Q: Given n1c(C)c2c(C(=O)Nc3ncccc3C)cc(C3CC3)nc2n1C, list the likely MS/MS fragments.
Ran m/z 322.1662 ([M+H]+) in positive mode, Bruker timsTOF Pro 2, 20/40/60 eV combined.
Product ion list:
**Tall (30-100%)** 186.103 [C11H12N3+] 322.168 [C18H20N5O+]
**Medium (5-30%)** 92.050 [C6H6N+] 116.051 117.058 170.072 [C10H8N3+] 171.080 214.099 [C12H12N3O+] 304.157 [C18H18N5+]
**Short (0-5%)** 118.065
Ion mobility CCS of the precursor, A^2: 182.5
